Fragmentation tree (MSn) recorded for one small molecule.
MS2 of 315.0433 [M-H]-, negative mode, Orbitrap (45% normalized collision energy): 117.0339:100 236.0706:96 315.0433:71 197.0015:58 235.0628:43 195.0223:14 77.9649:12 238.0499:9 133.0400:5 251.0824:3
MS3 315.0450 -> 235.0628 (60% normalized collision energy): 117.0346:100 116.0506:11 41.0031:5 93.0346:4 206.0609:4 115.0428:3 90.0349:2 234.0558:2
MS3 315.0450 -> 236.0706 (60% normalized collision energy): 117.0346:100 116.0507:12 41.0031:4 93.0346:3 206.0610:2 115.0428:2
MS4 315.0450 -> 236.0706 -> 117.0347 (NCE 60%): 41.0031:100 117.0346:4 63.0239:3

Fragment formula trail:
C15H11N2O4S- -(H2NO2S)-> C15H9NO2-
C15H11N2O4S- -(HNO2S)-> C15H10NO2- -(C7H5NO)-> C8H5O-
Which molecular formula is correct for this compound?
C15H12N2O4S
What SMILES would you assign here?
NS(=O)(=O)c1ccc(Nc2cc(=O)oc3ccccc23)cc1
